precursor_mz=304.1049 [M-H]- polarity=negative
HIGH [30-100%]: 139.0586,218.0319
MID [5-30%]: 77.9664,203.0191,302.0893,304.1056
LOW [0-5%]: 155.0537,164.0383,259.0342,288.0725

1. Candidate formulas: C9H20FNO9 (-0.1 ppm), C11H23ClF2NO2P (-0.4 ppm), C13H23NO3S2 (+0.8 ppm), C15H22Cl2FN (+2.8 ppm); 35 CHNOPSFCl formulas within 10 ppm
2. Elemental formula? C13H23NO3S2
3. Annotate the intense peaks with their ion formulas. 218.0319 C8H12NO2S2-, 203.0191 C8H11O2S2-, 139.0586 C8H11S-, 77.9664 NO2S-
4. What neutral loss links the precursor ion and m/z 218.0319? C5H10O
5. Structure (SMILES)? CC(C)C(CO)NS(=O)(=O)c1ccc(C(C)(C)C)s1
6. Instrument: Bruker timsTOF Pro 2
7. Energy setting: 40 eV
8. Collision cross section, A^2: 172.8
